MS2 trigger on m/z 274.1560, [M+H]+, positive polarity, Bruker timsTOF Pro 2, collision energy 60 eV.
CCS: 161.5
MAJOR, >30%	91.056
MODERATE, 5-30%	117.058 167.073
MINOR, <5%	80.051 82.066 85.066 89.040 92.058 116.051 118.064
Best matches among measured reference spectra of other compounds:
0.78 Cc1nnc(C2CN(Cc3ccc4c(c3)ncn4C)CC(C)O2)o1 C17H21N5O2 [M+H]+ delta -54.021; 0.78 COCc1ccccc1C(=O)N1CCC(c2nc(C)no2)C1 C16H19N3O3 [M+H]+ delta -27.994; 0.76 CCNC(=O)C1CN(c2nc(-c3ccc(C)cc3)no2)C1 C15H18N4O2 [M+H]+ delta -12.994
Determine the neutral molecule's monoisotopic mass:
273.1477
Deduce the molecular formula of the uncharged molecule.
C15H19N3O2
Formula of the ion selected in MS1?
C15H20N3O2+
What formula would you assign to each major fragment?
91.056 C7H7+; 89.040 C7H5+; 85.066 C5H9O+; 82.066 C5H8N+; 80.051 C5H6N+
Canonical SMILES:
COC1(c2nc(Cc3ccccc3)no2)CCNCC1
